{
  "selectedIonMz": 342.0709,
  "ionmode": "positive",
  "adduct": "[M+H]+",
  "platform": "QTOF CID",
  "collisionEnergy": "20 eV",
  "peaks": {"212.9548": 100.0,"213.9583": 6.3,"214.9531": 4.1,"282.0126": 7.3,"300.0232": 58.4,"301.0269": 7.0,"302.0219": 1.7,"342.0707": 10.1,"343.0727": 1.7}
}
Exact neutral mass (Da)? 341.0627
Which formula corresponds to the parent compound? C15H20BrNO3
Exercise: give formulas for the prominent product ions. 300.0232 C12H15BrNO3+; 282.0126 C12H13BrNO2+; 212.9548 C8H6BrO2+
Neutral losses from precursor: C3H6 (propene) to 300.0232
IHD? 6
Proposed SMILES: COc1ccc(Br)c(C(=O)NC2CC(OC(C)C)C2)c1
